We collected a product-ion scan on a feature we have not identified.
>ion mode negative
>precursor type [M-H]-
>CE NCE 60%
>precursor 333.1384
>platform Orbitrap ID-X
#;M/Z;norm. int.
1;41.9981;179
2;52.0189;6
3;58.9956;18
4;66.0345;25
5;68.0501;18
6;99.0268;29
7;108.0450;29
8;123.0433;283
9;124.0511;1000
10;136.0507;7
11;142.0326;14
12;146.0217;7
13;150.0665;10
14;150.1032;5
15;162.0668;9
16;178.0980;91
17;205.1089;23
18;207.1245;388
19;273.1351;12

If [M-H]- is correct, the neutral compound is 333.1384 + 1.0073 = 334.1457 Da.
Accurate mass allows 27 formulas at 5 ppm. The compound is C16H22N4O2S (-2.0 ppm, 8 rings plus double bonds).
Reading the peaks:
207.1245 C10H15N4O-, loss of C6H6OS
178.0980 C9H12N3O-, loss of C7H9NOS
124.0511 C5H6N3O-, loss of C11H15NOS
123.0433 C5H5N3O-, loss of C11H16NOS
41.9981 CNO-, loss of C15H21N3OS; cyanate
Record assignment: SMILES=O=C(N1CCC(n2nc(C3CC3)[nH]c2=O)CC1)C12CSC(C1)C2; formula=C16H22N4O2S
